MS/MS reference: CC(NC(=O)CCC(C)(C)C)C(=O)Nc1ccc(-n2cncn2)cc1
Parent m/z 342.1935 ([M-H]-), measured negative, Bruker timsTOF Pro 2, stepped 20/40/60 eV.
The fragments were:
117.046 | 63
159.068 | 82 = C8H7N4-
182.119 | 8 = C10H16NO2-
230.105 | 100 = C11H12N5O-
342.194 | 84 = C18H24N5O2-
CCS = 197.6
